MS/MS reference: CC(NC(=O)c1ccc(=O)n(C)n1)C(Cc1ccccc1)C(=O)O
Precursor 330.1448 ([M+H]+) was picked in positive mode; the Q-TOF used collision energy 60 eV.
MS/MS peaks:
mz,intensity,formula
138.104,100,C7H12N3+
91.055,70,C7H7+
131.087,34,C10H11+
83.049,23,C5H7O+
134.073,20,C7H8N3+
77.040,16,C6H5+
